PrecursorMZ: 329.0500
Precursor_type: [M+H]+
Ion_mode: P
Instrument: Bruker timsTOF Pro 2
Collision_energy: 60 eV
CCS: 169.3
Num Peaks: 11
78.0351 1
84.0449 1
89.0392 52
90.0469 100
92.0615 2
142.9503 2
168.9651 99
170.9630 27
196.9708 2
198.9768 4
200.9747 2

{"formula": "C13H17BrN2O3", "groups": "alcohol, methoxy, urea, benzene ring, aryl bromide", "smiles": "COc1cc(Br)ccc1CNC(=O)N1CC(CO)C1"}
